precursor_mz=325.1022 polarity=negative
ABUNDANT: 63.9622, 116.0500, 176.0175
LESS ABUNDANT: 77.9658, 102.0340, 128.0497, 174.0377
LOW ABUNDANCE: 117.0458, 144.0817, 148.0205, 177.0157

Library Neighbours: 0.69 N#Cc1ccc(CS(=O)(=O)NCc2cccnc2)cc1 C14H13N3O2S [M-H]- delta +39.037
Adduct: [M-H]-
Formula: C18H18N2O2S
Groups: nitrile, sulfonamide, benzene ring
Smiles: c1cc(C#N)cc(CS(=O)(=O)NC2CC(C)c3ccccc32)c1
Instrument: Bruker timsTOF Pro 2
Collision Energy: 60 eV
